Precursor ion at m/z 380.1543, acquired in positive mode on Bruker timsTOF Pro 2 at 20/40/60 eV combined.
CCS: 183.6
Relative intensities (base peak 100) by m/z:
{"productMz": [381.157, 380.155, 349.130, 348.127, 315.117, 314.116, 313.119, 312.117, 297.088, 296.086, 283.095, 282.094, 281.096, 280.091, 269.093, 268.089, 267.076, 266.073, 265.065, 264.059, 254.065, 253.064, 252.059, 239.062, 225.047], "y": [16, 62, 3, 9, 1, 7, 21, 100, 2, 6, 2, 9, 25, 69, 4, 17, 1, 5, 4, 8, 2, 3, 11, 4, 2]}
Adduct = [M+H]+
Formula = C20H21N5OS
Smiles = COCc1nc(N(C)CCn2cccn2)c2c(-c3ccccc3)csc2n1
